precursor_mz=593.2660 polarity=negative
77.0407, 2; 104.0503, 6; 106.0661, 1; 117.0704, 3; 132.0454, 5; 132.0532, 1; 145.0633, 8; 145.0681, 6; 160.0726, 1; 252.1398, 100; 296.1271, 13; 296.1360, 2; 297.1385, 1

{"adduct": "[2M-H]-", "formula": "C18H19NO3", "precursor_ion": "C36H37N2O6-", "smiles": "Cc1cccc(CCC(=O)NCc2cccc(C(=O)O)c2)c1", "name": "3-{[3-(3-methylphenyl)propanamido]methyl}benzoic acid", "instrument": "Bruker timsTOF Pro 2", "collision_energy": "60 eV", "ccs": "241.0"}
